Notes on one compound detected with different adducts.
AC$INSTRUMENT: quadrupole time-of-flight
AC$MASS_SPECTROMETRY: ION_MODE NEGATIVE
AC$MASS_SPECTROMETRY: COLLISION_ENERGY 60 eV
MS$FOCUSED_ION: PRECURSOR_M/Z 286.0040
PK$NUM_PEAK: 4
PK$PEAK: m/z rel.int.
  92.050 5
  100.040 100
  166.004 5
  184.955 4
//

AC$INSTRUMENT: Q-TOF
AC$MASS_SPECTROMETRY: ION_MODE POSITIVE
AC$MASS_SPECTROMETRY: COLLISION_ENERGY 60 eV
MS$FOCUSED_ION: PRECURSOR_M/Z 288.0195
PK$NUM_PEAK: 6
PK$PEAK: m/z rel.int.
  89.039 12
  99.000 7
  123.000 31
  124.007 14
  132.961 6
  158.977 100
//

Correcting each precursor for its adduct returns 287.0113 from 286.0040 as [M-H]-; 287.0122 from 288.0195 as [M+H]+.
1. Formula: C12H11Cl2NO3
2. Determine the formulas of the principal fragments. from the [M+H]+ precursor, 158.977 C7H5Cl2+; 124.007 C7H5Cl+; 123.000 C7H4Cl+; 89.039 C7H5+
3. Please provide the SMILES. O=C(Cc1c(Cl)cccc1Cl)NC1(C(=O)O)CC1
